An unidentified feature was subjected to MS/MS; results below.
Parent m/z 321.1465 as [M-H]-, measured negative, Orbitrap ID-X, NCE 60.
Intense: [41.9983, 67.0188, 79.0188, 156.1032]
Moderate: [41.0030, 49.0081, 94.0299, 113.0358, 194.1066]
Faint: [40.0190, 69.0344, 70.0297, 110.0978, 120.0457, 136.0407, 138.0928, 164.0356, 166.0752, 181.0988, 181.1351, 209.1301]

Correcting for [M-H]-, the parent compound comes out at 321.1465 + 1.0073 = 322.1538 Da.
Got 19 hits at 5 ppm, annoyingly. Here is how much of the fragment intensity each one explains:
C13H23FN2O6 -0.7 ppm, 98%
C16H22N2O5 +2.8 ppm, 100%
C14H24F2N2O2S +3.5 ppm, 100%
C14H19FN6O2 -4.9 ppm, 99%
Rather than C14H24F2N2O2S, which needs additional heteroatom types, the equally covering C16H22N2O5 is selected (+2.8 ppm, RDBE 7).
Key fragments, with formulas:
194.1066 C10H14N2O2-, loss of C6H7O3
156.1032 C8H14NO2-, loss of C8H7NO3
113.0358 C4H5N2O2-, loss of C12H16O3
94.0299 C5H4NO-, loss of C11H17NO4
79.0188 C5H3O-, loss of C11H18N2O4
67.0188 C4H3O-, loss of C12H18N2O4
49.0081 C4H-, loss of C12H20N2O5
41.9983 CNO-, loss of C15H21NO4; cyanate
41.0030 C2HO-, loss of C14H20N2O4
Likely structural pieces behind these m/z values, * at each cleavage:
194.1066 *CC1CCCN(C(=O)C(C)NC(*)=O)C1
156.1032 *N1CCCC(CCC(=O)O)C1
67.0188 *c1ccco1
Identified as c1ccoc1C(=O)NC(C)C(=O)N1CCCC(CCC(=O)O)C1 (molecular formula C16H22N2O5).
